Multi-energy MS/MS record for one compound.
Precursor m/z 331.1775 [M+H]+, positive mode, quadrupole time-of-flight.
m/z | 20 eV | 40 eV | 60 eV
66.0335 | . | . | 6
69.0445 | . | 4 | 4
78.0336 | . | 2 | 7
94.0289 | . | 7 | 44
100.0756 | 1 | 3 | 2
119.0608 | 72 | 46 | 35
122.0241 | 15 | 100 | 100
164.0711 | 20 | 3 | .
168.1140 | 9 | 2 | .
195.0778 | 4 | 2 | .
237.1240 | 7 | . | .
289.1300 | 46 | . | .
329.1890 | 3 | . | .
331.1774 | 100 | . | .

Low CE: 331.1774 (C17H23N4O3+) most intense. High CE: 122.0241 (C6H4NO2+) most intense.
{"fragments": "289.1300 C14H17N4O3+, 164.0711 C9H10NO2+, 122.0241 C6H4NO2+, 119.0608 C7H7N2+, 94.0289 C5H4NO+", "formula": "C17H22N4O3", "name": "5-[(4R)-2-(1H-imidazol-2-yl)-4-methoxypyrrolidine-1-carbonyl]-2-(propan-2-yloxy)pyridine", "smiles": "COC1CC(c2ncc[nH]2)N(C(=O)c2ccc(OC(C)C)nc2)C1"}
